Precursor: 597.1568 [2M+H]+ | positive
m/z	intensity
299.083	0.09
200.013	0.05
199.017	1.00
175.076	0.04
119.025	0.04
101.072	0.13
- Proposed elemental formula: C11H14N4O4S
- formula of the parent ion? C22H29N8O8S2+
- Assign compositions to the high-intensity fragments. 200.013 C6H6N3O3S+; 199.017 C7H7N2O3S+; 119.025 C6H3N2O+; 101.072 C4H9N2O+
- What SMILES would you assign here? CS(=O)(=O)c1ccc(NC(=O)N2CCNC(=O)C2)cn1
- Instrument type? Bruker timsTOF Pro 2
- Which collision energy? 60 eV
- Collision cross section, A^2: 226.5
